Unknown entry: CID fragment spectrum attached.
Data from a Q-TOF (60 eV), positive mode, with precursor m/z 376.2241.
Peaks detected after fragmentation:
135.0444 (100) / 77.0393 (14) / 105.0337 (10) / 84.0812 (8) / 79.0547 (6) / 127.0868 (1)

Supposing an [M+H]+ ion, M works out to 376.2241 - 1.0073 = 375.2168 Da.
Accurate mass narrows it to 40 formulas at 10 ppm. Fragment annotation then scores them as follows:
C20H29N3O4 +2.7 ppm, 100%
C20H30ClN5 -5.7 ppm, 100%
C18H29N7S -9.8 ppm, 100%
C16H25N9O2 +9.9 ppm, 100%
The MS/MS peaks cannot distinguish C20H29N3O4 from C20H30ClN5. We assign C20H29N3O4 (+2.7 ppm error, RDBE 8).
Fragment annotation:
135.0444 C8H7O2+, loss of C12H23N3O2; methylenedioxybenzyl or methoxybenzoyl
105.0337 C7H5O+, loss of C13H25N3O3
84.0812 C5H10N+, loss of C15H20N2O4; tetrahydropyridinium (piperidine type)
79.0547 C6H7+, loss of C14H23N3O4
77.0393 C6H5+, loss of C14H25N3O4; phenyl
Substructures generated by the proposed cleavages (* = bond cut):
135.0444 *Cc1ccc2c(c1)OCO2
84.0812 *C1CCN(*)CC1
Formula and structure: C20H29N3O4; CCC(CC)C(=O)N1CCC(NC(=O)NCc2ccc3c(c2)OCO3)CC1
